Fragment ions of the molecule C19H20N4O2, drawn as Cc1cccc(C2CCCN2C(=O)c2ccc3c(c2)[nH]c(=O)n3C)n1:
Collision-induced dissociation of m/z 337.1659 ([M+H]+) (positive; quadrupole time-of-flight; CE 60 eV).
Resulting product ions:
DOMINANT: 147.056 [C8H7N2O+], 119.061 [C7H7N2+], 175.051 [C9H7N2O2+]. INTERMEDIATE: 92.050 [C6H6N+]. MINOR: 131.074 [C9H9N+].
